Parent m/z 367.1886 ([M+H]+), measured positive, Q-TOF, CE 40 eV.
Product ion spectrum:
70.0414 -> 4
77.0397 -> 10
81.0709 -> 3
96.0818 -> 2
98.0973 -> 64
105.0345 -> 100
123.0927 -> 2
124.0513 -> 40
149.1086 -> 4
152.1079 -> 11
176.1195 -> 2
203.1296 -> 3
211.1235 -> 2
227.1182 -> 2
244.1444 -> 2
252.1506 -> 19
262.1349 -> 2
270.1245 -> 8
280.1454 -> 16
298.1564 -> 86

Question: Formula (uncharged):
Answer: C19H22N6O2
Question: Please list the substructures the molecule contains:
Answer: amide, benzene ring
Question: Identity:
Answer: 1-[2-(5-phenyl-1,2,4-oxadiazol-3-yl)azepan-1-yl]-3-(1H-1,2,4-triazol-1-yl)propan-1-one
Question: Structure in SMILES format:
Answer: O=C(CCn1cncn1)N1CCCCCC1c1noc(-c2ccccc2)n1
